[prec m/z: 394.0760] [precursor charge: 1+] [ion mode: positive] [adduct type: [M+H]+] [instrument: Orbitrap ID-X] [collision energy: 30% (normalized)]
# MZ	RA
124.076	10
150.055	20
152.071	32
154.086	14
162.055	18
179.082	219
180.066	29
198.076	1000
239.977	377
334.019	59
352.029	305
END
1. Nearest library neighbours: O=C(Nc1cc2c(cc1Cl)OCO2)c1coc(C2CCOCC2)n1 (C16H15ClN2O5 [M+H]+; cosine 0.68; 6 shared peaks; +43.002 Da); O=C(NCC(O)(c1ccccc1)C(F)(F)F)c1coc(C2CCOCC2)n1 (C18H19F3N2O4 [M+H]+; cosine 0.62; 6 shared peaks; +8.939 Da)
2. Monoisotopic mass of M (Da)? 393.0688
3. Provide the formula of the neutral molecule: C17H20BrN3O3
4. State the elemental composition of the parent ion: C17H21BrN3O3+
5. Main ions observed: 352.029 C14H15BrN3O3+, 334.019 C14H13BrN3O2+, 239.977 C8H7BrN3O+, 179.082 C9H11N2O2+, 152.071 C8H10NO2+
6. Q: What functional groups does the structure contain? amide, pyridine, aryl bromide
7. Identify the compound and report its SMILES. CC(C)N(C(=O)c1coc(C2CCOCC2)n1)c1ccc(Br)cn1
